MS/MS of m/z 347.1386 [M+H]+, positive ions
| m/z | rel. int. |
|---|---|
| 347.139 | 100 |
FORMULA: C21H18N2O3
INSTRUMENT: Orbitrap ID-X
COLLISION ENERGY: NCE 20
